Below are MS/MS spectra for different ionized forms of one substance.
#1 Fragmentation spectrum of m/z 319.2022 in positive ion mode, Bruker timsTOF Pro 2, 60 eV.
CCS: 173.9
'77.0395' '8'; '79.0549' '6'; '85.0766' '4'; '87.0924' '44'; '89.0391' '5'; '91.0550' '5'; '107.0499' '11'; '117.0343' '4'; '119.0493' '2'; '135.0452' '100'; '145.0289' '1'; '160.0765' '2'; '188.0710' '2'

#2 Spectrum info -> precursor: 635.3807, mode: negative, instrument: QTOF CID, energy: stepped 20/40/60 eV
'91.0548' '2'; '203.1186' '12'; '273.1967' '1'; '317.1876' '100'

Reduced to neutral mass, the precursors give 318.1949 from 319.2022 as [M+H]+, 318.1940 from 635.3807 as [2M-H]-.
FORMULA	C18H26N2O3
FRAGMENTS	from the [M+H]+ precursor, 135.0452 C8H7O2+; 107.0499 C7H7O+; 87.0924 C4H11N2+; 79.0549 C6H7+; 77.0395 C6H5+
SMILES	c1ccc(C(=O)O)cc1CC(=O)N1CCN(C(C)(C)CC)CC1
